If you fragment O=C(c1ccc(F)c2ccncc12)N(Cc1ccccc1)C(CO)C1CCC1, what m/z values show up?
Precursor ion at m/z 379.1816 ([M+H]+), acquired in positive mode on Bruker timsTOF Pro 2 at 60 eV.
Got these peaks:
176.0511 (100), 148.0561 (50), 91.0544 (45), 147.0479 (32), 146.0405 (20), 121.0454 (15), 174.0352 (15), 101.0389 (11)
CCS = 187.0
